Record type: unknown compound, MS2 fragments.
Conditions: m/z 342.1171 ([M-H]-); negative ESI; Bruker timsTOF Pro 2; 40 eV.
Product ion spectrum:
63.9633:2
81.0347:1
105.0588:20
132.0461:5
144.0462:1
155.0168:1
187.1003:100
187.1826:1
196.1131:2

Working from [M-H]-: M = 342.1171 + 1.0073 = 343.1244 Da.
Candidates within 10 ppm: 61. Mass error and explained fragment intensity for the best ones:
C19H21NO3S +0.5 ppm, 99%
C9H19F2N7O3S +1.6 ppm, 99%
C16H22FNO4S -2.9 ppm, 99%
Equal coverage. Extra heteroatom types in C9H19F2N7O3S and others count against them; C19H21NO3S stands (+0.5 ppm, RDBE 10).
Main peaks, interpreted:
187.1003 C12H13NO-, loss of C7H7O2S
132.0461 C8H6NO-, loss of C11H14O2S
105.0588 C7H7N-, loss of C12H13O3S
Give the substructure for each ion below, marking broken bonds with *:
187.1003 *Cc1cccc(NC(=O)C2CC2C)c1
132.0461 *Cc1cccc(NC(*)=O)c1
105.0588 *Cc1cccc(N*)c1
Result: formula C19H21NO3S, SMILES CC1CC1C(=O)Nc1cccc(CS(=O)(=O)Cc2ccccc2)c1
